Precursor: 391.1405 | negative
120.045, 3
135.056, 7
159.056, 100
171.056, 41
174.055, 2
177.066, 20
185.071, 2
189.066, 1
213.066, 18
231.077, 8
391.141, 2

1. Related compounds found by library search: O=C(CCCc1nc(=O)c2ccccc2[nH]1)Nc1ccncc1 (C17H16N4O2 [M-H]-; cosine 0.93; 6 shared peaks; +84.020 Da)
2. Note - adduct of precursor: [M-H]-
3. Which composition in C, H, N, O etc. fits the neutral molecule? C21H20N4O4
4. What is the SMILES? CN1C(=O)COc2cc(NC(=O)CCCc3nc(=O)c4ccccc4[nH]3)ccc21
5. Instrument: Orbitrap ID-X
6. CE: 45% (normalized)
